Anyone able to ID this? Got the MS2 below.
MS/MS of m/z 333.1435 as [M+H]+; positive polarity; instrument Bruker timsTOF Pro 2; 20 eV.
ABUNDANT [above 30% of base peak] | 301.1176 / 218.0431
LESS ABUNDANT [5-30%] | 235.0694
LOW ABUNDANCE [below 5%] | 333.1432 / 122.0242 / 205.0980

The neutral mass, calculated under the [M+H]+ assumption, is 333.1435 - 1.0073 = 332.1362 Da.
Formula: C15H19F3N2O3, +4.4 ppm, RDBE 6 (one of 62 candidates at 10 ppm).
Peak-by-peak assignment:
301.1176 C14H16F3N2O2+, loss of methanol (CH4O)
235.0694 C9H10F3N2O2+, loss of C6H10O
218.0431 C9H7F3NO2+, loss of C6H13NO
So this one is N-[(1-methoxycyclobutyl)methyl]-2-[(1,1,1-trifluoropropan-2-yl)oxy]pyridine-3-carboxamide, C15H19F3N2O3, with SMILES COC1(CNC(=O)c2cccnc2OC(C)C(F)(F)F)CCC1.
